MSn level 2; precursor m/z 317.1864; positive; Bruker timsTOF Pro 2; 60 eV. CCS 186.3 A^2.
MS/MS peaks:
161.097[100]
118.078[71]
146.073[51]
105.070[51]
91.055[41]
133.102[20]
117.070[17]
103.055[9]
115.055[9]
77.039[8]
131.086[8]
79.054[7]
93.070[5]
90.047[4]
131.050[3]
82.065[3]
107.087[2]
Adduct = [M+H]+
Fragments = 161.097 C11H13O+; 146.073 C10H10O+; 133.102 C10H13+; 118.078 C9H10+; 117.070 C9H9+
Diagnostic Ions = 77.039 = phenyl
Formula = C18H24N2O3
Name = 4-tert-butyl-N-(2-{6-oxa-1-azaspiro[3.3]heptan-1-yl}-2-oxoethyl)benzamide
Smiles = CC(C)(C)c1ccc(C(=O)NCC(=O)N2CCC23COC3)cc1
